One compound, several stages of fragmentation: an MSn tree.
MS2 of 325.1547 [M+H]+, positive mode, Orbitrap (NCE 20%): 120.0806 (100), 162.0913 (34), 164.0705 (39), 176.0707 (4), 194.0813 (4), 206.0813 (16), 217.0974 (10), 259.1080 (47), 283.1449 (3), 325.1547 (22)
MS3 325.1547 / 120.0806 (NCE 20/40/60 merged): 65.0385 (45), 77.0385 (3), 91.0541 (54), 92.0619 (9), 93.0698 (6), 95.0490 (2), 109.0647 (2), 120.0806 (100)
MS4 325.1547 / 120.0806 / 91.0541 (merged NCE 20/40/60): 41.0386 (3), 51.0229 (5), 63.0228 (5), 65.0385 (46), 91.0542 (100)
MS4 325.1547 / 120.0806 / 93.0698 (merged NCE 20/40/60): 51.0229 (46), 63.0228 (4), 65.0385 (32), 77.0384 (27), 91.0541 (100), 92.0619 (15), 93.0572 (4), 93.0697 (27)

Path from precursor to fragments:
C19H21N2O3+, minus C11H11NO3 gives C8H10N+, minus CH3N gives C7H7+
C19H21N2O3+, minus C11H11NO3 gives C8H10N+, minus CHN gives C7H9+
1. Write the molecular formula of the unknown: C19H20N2O3
2. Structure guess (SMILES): C(N1C(=O)C2C3C=CC(C3)C2C1=O)N(C(C)=O)c1ccc(C)cc1
